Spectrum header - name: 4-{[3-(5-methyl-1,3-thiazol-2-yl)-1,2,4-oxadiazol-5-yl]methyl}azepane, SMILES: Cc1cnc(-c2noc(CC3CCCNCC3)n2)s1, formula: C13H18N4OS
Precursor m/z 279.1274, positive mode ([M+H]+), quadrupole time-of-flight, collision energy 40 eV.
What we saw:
M/Z,I
77.040,3
79.055,9
80.050,4
94.066,5
95.086,5
96.082,100
98.097,11
110.097,5
112.113,8
113.018,4
122.097,3
125.018,5
127.033,3
140.028,60
140.108,4
141.012,4
165.013,4
192.059,5
220.054,23
